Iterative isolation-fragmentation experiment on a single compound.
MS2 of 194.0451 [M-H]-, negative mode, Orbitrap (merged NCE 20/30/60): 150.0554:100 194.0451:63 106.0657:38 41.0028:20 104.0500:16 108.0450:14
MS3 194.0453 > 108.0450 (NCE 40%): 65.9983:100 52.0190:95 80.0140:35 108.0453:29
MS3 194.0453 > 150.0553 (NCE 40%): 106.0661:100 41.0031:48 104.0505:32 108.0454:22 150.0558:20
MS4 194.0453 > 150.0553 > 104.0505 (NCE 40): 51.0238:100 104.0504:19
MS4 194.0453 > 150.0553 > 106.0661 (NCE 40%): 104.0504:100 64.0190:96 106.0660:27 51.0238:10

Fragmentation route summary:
C9H8NO4- -(C3H2O3)-> C6H6NO-
C9H8NO4- -(CO2)-> C8H8NO2- -(CH2O2)-> C7H6N-
C9H8NO4- -(CO2)-> C8H8NO2- -(CO2)-> C7H8N-
formula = C9H9NO4
smiles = C(=O)(O)c1c(O)cc(=O)n2c1CCC2
